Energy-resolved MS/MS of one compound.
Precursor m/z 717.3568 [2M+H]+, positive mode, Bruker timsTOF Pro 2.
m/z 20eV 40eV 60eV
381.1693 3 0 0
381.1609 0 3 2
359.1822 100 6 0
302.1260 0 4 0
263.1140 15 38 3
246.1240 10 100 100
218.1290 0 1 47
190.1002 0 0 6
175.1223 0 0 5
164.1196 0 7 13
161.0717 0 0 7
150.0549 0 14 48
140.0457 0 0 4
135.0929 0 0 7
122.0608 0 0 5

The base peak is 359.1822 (C17H23N6O3+) when the collision energy is low and 246.1240 (C13H16N3O2+) when it is high.
FORMULA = C17H22N6O3
SMILES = Cc1c(C2C(C(=O)N(C)Cc3ncon3)CC(=O)N2C2CC2)cnn1C
